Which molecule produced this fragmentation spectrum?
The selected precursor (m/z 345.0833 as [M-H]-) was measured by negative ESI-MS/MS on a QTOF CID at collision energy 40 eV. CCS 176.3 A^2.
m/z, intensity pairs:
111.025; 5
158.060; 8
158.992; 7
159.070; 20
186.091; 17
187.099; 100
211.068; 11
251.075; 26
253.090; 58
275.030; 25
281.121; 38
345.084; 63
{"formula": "C16H15FN4O2S", "smiles": "CCn1cnnc1-c1cccc(NS(=O)(=O)c2cccc(F)c2)c1", "name": "N-[3-(4-ethyl-4H-1,2,4-triazol-3-yl)phenyl]-3-fluorobenzene-1-sulfonamide"}
